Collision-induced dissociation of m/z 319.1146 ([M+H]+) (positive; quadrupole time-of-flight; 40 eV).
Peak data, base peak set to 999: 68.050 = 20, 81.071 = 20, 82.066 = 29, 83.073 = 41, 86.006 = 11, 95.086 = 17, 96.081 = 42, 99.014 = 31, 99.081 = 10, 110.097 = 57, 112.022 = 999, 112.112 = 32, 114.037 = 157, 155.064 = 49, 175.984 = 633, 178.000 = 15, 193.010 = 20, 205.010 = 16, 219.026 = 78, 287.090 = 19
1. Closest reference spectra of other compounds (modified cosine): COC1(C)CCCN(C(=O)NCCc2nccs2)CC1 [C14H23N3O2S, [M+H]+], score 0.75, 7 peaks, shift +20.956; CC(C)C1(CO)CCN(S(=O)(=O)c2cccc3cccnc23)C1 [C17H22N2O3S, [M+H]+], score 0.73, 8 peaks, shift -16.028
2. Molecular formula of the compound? C13H22N2O3S2
3. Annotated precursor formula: C13H23N2O3S2+
4. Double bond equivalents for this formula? 4
5. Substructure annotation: methoxy, sulfonamide, thiazole
6. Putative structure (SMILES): CCc1ncc(S(=O)(=O)N2CCCC(C)(OC)CC2)s1
